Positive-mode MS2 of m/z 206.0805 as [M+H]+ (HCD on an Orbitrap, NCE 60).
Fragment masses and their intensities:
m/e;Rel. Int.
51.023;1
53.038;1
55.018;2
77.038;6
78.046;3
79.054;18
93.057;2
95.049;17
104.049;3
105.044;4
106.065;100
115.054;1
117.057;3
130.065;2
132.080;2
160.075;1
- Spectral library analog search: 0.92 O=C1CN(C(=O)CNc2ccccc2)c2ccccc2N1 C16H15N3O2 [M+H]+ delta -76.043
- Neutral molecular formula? C11H11NO3
- Major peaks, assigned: 106.065 C7H8N+, 79.054 C6H7+, 77.038 C6H5+
- What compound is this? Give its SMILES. O=C(O)C1CC(=O)N(c2ccccc2)C1
